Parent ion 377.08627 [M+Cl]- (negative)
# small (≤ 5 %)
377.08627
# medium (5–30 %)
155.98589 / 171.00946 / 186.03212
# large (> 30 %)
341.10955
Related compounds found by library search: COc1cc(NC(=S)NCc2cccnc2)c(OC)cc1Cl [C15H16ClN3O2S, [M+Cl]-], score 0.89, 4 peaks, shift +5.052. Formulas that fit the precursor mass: C16H23ClN2O2S (0.0 ppm), C22H15FN2O (+0.1 ppm), C14H19FN4O3S (+2.0 ppm), C12H21F6O2P (-4.3 ppm); 39 CHNOPSFCl formulas within 5 ppm. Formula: C16H23ClN2O2S. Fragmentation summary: 341.10955 C16H22ClN2O2S-, 186.03212 C8H9ClNO2-. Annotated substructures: methoxy; aniline nitrogen; benzene ring; aryl chloride. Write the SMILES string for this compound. COc1cc(NC(=S)NC2CCCCCC2)c(OC)cc1Cl. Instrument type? Orbitrap ID-X. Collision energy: stepped or merged NCE 15/20/60.
